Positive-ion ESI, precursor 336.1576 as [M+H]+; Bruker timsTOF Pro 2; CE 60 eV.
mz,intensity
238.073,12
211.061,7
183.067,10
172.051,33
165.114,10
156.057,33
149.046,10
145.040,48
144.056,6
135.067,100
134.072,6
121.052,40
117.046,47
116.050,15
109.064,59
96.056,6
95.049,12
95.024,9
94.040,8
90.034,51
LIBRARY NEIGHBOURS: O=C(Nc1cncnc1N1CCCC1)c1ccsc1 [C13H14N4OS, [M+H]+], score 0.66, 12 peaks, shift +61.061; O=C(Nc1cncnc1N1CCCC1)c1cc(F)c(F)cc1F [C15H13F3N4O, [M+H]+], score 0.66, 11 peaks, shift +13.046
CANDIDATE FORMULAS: C15H26ClNO5 (+1.1 ppm), C17H17N7O (+2.6 ppm), C13H25N3O5S (-3.5 ppm), C15H27FNO2PS (+5.7 ppm), C8H20F3N7O4 (-7.6 ppm); 46 CHNOPSFCl formulas within 10 ppm
FORMULA: C17H17N7O
FRAGMENTS: 172.051 C9H6N3O+, 165.114 C8H13N4+, 156.057 C9H6N3+, 149.046 C6H5N4O+, 135.067 C6H7N4+, 121.052 C5H5N4+, 117.046 C7H5N2+, 90.034 C6H4N+
SMILES: O=C(Nc1cncnc1N1CCCC1)c1ccc(-n2cnnc2)cc1
